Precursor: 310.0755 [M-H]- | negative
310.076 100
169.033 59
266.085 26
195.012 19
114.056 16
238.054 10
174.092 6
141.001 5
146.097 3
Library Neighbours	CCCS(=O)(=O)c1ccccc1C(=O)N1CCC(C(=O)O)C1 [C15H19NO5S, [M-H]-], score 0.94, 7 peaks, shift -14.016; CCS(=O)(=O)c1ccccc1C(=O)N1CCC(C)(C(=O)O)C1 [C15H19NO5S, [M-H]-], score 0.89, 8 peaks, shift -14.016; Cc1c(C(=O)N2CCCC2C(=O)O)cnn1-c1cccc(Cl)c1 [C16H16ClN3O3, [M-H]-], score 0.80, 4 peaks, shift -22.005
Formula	C14H17NO5S
Neutral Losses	CO2 (carbon dioxide) to 266.085
Rdbe	7
Smiles	CCS(=O)(=O)c1ccccc1C(=O)N1CCC(C(=O)O)C1
Name	1-[2-(ethanesulfonyl)benzoyl]pyrrolidine-3-carboxylic acid
Instrument	Bruker timsTOF Pro 2
Collision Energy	20 eV
Ccs	182.6
